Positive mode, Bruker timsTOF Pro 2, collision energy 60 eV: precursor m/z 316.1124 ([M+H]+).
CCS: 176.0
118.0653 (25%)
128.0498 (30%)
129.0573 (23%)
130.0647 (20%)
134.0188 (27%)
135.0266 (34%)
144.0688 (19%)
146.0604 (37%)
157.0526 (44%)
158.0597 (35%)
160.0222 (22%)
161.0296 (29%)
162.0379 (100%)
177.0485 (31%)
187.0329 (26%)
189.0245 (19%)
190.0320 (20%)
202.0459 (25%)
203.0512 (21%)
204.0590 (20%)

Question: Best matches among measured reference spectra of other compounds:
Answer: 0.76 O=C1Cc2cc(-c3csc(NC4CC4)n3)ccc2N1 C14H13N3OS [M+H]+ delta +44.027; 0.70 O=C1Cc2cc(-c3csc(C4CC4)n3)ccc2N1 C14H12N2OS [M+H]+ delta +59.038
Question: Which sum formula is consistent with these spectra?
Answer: C16H17N3O2S
Question: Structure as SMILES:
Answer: O=C1Cc2cc(-c3csc(NCC4CCCO4)n3)ccc2N1
Question: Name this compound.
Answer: 5-(2-{[(oxolan-2-yl)methyl]amino}-1,3-thiazol-4-yl)-2,3-dihydro-1H-indol-2-one
